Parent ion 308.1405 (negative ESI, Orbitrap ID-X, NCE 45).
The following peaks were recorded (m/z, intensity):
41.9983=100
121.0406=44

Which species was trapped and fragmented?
[M-H]-
Mass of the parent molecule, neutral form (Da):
309.1477
Candidate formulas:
C18H19N3O2 (+0.2 ppm), C8H17F2N9O2 (+1.5 ppm), C10H23N5O4S (+2.3 ppm), C15H20FN3O3 (-3.5 ppm); 13 CHNOPSFCl formulas within 5 ppm
Molecular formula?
C18H19N3O2
Fragment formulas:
121.0406 C6H5N2O-; 41.9983 CNO-
Suggested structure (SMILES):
N1(Cc2ccccc2)CC(CNC(=O)c2cccnc2)CC1=O
